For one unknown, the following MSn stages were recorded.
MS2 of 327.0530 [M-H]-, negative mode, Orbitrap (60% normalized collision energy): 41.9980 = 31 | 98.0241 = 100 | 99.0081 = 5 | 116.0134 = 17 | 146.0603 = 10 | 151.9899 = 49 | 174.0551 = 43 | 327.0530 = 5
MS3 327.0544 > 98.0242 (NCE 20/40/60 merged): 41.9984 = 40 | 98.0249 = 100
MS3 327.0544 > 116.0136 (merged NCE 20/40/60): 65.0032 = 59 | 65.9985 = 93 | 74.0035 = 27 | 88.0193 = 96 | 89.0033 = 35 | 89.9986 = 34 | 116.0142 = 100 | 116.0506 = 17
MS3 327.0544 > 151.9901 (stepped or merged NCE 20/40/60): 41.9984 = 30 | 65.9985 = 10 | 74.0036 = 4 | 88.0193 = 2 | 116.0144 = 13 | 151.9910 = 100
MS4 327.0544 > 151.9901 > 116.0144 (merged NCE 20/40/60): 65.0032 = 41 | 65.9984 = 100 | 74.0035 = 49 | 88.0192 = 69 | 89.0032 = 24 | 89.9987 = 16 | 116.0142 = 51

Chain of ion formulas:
C17H12ClN2O3- -(C13H8ClNO)-> C4H4NO2-
C17H12ClN2O3- -(C10H10ClNO2)-> C7H2NO-
C17H12ClN2O3- -(C10H9NO2)-> C7H3ClNO- -(ClH)-> C7H2NO-
{"formula": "C17H13ClN2O3", "smiles": "O=C(Nc1ccc(Cl)cc1)c1ccc(N2C(=O)CCC2=O)cc1", "name": "N-(4-chlorophenyl)-4-(2,5-dioxopyrrolidin-1-yl)benzamide"}
